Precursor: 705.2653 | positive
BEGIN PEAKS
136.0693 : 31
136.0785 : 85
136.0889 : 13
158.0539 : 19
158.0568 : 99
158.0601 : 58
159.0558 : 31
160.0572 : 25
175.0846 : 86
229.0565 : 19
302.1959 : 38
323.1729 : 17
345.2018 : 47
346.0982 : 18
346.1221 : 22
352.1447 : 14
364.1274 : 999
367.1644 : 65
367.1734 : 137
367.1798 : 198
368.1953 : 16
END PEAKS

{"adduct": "[2M+Na]+", "formula": "C18H19N3O4", "fragments": "364.1274 C18H19N3NaO4+; 175.0846 C8H12N2NaO+; 159.0558 C9H7N2O+; 158.0601 C10H8NO+; 158.0568 C8H9NNaO+", "smiles": "Cc1cc(C)c(CNC(=O)CN2C(=O)COc3ccccc32)c(=O)[nH]1", "name": "N-[(4,6-dimethyl-2-oxo-1,2-dihydropyridin-3-yl)methyl]-2-(3-oxo-3,4-dihydro-2H-1,4-benzoxazin-4-yl)acetamide", "instrument": "Bruker timsTOF Pro 2", "collision_energy": "60 eV", "ccs": "253.1"}
